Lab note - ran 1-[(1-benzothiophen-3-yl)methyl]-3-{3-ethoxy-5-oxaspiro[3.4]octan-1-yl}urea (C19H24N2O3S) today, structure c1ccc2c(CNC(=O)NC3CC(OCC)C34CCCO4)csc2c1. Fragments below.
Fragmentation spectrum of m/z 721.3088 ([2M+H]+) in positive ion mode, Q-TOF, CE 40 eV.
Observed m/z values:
- dominant (30-100%): 126.0914 [C7H12NO+] 147.0265 [C9H7S+] 172.1336 [C9H18NO2+]
- intermediate (5-30%): 109.0647 [C7H9O+] 155.1080 [C9H15O2+]
- minor (0-5%): 82.0652 [C5H8N+] 108.0800 [C7H10N+] 124.0756 [C7H10NO+] 149.0234 [C8H5O3+]
